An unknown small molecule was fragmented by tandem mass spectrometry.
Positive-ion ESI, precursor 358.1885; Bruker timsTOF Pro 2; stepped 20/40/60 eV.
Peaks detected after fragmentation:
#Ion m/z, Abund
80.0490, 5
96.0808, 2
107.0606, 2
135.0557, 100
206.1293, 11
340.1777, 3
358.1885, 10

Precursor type [M+H]+; M(neutral) = 358.1885 - 1.0073 = 357.1812 Da.
Mass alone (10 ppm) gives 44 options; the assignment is C18H23N5O3, error +3.2 ppm, RDBE 10.
Working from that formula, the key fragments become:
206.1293 C11H16N3O+, loss of C7H8N2O2
135.0557 C7H7N2O+, loss of C11H17N3O2
80.0490 C5H6N+, loss of C13H18N4O3
Fragment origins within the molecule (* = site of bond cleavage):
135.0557 *C(=O)c1cnn2c1CCC2
Final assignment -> 3-[(3-cyclopropyl-1,2,4-oxadiazol-5-yl)methyl]-1-{4H,5H,6H-pyrrolo[1,2-b]pyrazole-3-carbonyl}piperidin-3-ol, C18H23N5O3, O=C(c1cnn2c1CCC2)N1CCCC(O)(Cc2nc(C3CC3)no2)C1
